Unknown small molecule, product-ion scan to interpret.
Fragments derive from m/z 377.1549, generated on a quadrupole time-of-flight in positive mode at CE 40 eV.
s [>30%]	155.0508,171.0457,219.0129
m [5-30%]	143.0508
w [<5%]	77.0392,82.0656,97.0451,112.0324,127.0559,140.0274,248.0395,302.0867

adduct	[M+H]+
neutral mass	376.1468
precursor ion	C16H26FN2O5S+
fragments	219.0129 C8H8FO4S+; 155.0508 C8H8FO2+; 143.0508 C7H8FO2+; 112.0324 C6H5FO+
formula	C16H25FN2O5S
smiles	COc1cc(F)c(S(=O)(=O)N2CCC(N(C)CCO)CC2)cc1OC
name	2-{[1-(2-fluoro-4,5-dimethoxybenzenesulfonyl)piperidin-4-yl](methyl)amino}ethan-1-ol
